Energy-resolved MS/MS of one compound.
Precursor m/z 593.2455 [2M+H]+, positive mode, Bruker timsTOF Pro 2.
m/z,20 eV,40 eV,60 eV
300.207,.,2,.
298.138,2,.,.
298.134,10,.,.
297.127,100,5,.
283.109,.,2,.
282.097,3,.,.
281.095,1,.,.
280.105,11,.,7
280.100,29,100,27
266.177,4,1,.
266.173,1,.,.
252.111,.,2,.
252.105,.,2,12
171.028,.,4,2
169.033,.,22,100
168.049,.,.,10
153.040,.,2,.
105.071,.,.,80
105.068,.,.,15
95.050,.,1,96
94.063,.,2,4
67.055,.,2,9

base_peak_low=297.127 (C14H21N2O3S+); base_peak_high=169.033 (C8H9O2S+)
FRAGMENTS	297.127 C14H21N2O3S+; 280.100 C14H18NO3S+; 252.105 C13H18NO2S+; 169.033 C8H9O2S+; 105.071 C8H9+; 95.050 C6H7O+
FORMULA	C14H20N2O3S
SMILES	CCc1ccc(S(=O)(=O)NC2CCCC2C(N)=O)cc1
